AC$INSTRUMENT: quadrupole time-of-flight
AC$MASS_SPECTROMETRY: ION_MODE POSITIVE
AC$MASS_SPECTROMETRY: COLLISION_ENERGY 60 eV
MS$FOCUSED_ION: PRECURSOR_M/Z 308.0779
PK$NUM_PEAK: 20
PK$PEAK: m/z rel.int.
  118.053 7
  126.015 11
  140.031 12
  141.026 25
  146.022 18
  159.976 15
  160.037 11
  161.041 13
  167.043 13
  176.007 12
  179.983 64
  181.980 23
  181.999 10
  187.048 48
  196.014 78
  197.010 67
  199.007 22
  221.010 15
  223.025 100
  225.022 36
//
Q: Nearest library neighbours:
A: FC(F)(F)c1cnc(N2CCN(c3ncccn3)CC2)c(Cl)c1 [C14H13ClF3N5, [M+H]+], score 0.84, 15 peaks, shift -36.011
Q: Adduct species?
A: [M+H]+
Q: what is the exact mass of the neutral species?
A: 307.0699
Q: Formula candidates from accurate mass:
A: C14H17Cl2F2N (0.0 ppm), C12H13ClF3N3O (+2.3 ppm), C9H10N9O2P (+3.6 ppm), C15H12ClF2N3 (+6.0 ppm); 56 CHNOPSFCl formulas within 10 ppm
Q: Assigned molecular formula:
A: C12H13ClF3N3O
Q: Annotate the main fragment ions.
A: 223.025 C8H7ClF3N2+; 197.010 C6H5ClF3N2+; 179.983 C6H2ClF3N+
Q: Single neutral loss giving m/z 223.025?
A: C4H7NO
Q: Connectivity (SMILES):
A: CC(=O)N1CCN(c2ncc(C(F)(F)F)cc2Cl)CC1
Q: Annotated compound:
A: 1-{4-[3-chloro-5-(trifluoromethyl)pyridin-2-yl]piperazin-1-yl}ethan-1-one
